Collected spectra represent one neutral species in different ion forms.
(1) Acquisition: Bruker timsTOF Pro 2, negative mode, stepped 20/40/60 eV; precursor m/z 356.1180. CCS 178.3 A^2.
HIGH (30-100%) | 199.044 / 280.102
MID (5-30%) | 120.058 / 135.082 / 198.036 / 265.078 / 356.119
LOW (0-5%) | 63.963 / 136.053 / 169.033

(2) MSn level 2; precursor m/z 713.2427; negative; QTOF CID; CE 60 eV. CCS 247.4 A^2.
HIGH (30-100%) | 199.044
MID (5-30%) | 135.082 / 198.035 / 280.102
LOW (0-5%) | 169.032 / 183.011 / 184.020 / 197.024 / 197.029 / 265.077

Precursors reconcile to 357.1253 from 356.1180 as [M-H]-; 357.1250 from 713.2427 as [2M-H]-.
Which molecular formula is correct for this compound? C16H23NO6S
Q: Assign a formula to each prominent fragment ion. from the [M-H]- precursor, 280.102 C14H18NO3S-, 199.044 C9H11O3S-, 135.082 C9H11O-, 120.058 C8H8O-, 63.963 O2S-
Structure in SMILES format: COCC1(C(=O)O)CCCN1S(=O)(=O)c1ccc(OC)c(C)c1C
Structure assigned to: 1-(4-methoxy-2,3-dimethylbenzenesulfonyl)-2-(methoxymethyl)pyrrolidine-2-carboxylic acid
